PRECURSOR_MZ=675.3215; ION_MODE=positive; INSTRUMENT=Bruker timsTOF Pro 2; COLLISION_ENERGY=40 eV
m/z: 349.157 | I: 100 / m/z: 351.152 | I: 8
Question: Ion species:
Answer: [2M+Na]+
Question: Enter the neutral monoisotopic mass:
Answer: 326.1664
Question: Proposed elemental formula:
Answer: C16H26N2O3S
